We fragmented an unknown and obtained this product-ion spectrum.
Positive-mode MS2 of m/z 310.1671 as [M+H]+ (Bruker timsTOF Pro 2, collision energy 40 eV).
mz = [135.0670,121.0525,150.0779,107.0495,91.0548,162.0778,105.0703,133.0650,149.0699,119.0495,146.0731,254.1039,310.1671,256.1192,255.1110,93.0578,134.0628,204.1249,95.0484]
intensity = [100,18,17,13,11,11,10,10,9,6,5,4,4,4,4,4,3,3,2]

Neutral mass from [M+H]+: 310.1671 - 1.0073 = 309.1598 Da.
Of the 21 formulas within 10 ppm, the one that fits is C17H19N5O (+2.8 ppm, RDBE 11).
Proposed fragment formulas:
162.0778 C7H8N5+, loss of C10H12O
150.0779 C6H8N5+, loss of C11H12O
135.0670 C6H7N4+, loss of C11H13NO
121.0525 C5H5N4+, loss of C12H15NO
107.0495 C7H7O+, loss of C10H13N5
105.0703 C8H9+, loss of C9H11N5O
91.0548 C7H7+, loss of C10H13N5O; benzyl/tropylium
Suggested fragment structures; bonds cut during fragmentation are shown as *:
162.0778 *CNc1ccc2nnc(C)n2n1
150.0779 *Nc1ccc2nnc(C)n2n1
135.0670 *c1ccc2nnc(C)n2n1
121.0525 *c1ccc2nnc(*)n2n1
Formula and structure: C17H19N5O; O(CC1CC1)c1ccccc1CNc1ccc2nnc(C)n2n1
